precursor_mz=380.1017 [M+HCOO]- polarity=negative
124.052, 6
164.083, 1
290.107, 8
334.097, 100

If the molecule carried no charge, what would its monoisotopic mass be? 335.1037
Which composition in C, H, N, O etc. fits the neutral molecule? C16H18ClN3O3
Precursor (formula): C17H19ClN3O5-
NEUTRAL_LOSSES: CH2O2 (formic acid from the adduct) to 334.097
Structure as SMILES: CC(C)(Cc1ccccc1Cl)NC(=O)Cn1ccc(C(=O)O)n1
Instrument: Orbitrap ID-X
Collision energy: NCE 15%
